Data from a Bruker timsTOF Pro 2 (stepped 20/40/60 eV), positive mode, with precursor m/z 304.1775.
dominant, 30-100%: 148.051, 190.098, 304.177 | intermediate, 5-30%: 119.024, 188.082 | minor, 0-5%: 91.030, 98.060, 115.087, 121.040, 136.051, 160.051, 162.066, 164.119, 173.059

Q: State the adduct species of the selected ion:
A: [M+H]+
Q: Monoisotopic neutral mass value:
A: 303.1695
Q: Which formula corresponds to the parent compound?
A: C15H21N5O2
Q: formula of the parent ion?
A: C15H22N5O2+
Q: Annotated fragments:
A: 190.098 C10H12N3O+; 188.082 C10H10N3O+; 148.051 C7H6N3O+
Q: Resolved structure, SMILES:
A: NC(=O)C1CCN(C(=O)Nc2ccc(N3CCCC3)nc2)C1
Q: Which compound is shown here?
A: N1-[6-(pyrrolidin-1-yl)pyridin-3-yl]pyrrolidine-1,3-dicarboxamide
